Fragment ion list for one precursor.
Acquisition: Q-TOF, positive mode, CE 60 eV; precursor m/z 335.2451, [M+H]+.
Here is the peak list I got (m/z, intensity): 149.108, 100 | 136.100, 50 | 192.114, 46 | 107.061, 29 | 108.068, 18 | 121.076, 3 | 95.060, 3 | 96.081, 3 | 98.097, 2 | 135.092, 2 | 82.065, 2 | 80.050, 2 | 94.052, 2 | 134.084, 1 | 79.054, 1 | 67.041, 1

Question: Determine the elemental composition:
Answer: C18H30N4O2
Question: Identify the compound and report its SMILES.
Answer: CCOCC1CCCN(C(=O)NCCc2cn3c(n2)CCCC3)C1
Question: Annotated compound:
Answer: 3-(ethoxymethyl)-N-(2-{5H,6H,7H,8H-imidazo[1,2-a]pyridin-2-yl}ethyl)piperidine-1-carboxamide
